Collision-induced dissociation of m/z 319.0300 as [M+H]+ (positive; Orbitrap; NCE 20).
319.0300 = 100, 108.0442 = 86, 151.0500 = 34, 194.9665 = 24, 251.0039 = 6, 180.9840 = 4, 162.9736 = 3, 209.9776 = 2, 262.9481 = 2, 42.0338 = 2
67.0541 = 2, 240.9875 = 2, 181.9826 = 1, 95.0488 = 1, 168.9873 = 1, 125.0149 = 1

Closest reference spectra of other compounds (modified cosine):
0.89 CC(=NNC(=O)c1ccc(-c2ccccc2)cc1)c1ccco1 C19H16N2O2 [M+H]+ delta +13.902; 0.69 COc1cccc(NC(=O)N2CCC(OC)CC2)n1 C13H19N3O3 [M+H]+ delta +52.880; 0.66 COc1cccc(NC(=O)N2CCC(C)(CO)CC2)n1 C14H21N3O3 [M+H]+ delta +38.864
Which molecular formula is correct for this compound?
C15H11ClN2O2S
Assign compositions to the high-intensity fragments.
251.0039 C11H8ClN2OS+, 194.9665 C9H4ClOS+, 151.0500 C7H7N2O2+, 108.0442 C6H6NO+
Structure, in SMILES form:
c1(C(=O)NN=C(C)c2ccco2)sc2ccccc2c1Cl
